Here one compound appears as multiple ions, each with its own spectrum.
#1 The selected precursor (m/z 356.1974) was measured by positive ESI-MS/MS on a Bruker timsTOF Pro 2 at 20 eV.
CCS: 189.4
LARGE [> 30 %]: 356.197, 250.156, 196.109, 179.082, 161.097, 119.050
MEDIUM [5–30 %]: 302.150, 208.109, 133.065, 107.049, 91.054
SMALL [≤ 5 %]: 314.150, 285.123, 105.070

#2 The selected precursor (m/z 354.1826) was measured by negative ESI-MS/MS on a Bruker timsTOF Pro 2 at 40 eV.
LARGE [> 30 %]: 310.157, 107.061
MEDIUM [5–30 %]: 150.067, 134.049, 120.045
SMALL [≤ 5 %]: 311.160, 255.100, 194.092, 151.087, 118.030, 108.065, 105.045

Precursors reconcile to 355.1901 from 356.1974 as [M+H]+; 355.1899 from 354.1826 as [M-H]-.
1. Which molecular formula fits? C20H25N3O3
2. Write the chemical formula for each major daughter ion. from the [M-H]- precursor, 310.157 C18H20N3O2-, 150.067 C7H8N3O-, 134.049 C7H6N2O-, 120.045 C7H6NO-, 107.061 C6H7N2-
3. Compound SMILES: CC1Cc2c(C(=O)NCc3ccccc3OCC3CC3)n[nH]c2C(C)O1
